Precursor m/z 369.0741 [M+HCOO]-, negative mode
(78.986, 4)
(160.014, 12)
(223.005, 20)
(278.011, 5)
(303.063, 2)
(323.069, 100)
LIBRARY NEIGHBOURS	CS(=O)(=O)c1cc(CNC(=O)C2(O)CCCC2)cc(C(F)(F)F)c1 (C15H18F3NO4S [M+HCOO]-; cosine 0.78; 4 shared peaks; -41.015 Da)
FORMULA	C12H15F3N2O3S
SMILES	CN(C)C(=O)NCc1cc(C(F)(F)F)cc(S(C)(=O)=O)c1
INSTRUMENT	Bruker timsTOF Pro 2
COLLISION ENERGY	stepped 20/40/60 eV
CCS	176.8
